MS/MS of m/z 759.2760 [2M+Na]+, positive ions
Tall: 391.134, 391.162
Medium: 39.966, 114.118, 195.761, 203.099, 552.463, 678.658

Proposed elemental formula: C20H18F2N4O. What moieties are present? amide; benzene ring; aryl fluoride. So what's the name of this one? 1-(6,7-difluoro-1,2,3,4-tetrahydroquinolin-1-yl)-2-(4-methyl-5-phenyl-4H-1,2,4-triazol-3-yl)ethan-1-one. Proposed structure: Cn1c(CC(=O)N2CCCc3cc(F)c(F)cc32)nnc1-c1ccccc1. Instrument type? Bruker timsTOF Pro 2. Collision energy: 40 eV. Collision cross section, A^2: 254.6.
